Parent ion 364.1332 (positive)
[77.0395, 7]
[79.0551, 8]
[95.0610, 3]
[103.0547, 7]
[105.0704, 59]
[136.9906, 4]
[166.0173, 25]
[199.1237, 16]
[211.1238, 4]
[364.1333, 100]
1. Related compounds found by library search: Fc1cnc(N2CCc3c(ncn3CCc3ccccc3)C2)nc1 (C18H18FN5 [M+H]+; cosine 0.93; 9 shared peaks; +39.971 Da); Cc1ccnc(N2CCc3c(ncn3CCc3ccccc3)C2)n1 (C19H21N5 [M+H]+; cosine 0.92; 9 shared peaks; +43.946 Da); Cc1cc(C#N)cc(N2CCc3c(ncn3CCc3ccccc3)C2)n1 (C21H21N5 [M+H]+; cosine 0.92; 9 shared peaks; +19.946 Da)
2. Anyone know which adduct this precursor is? [M+H]+
3. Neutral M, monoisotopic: 363.1251
4. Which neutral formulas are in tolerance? C20H18ClN5 (+2.3 ppm), C20H17F4NO (+3.6 ppm), C18H14FN7O (+4.2 ppm), C13H27ClFNO5S (-6.4 ppm); 93 CHNOPSFCl formulas within 10 ppm
5. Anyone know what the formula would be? C20H18ClN5
6. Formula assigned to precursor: C20H19ClN5+
7. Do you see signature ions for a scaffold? 77.0395 = phenyl
8. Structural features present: nitrile, benzene ring, pyridine, imidazole, aryl chloride
9. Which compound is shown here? 3-chloro-2-[1-(2-phenylethyl)-1H,4H,5H,6H,7H-imidazo[4,5-c]pyridin-5-yl]pyridine-4-carbonitrile
10. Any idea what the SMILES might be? N1(c2nccc(C#N)c2Cl)CCc2c(ncn2CCc2ccccc2)C1
11. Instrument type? Bruker timsTOF Pro 2
12. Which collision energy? 20/40/60 eV combined
13. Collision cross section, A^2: 186.9
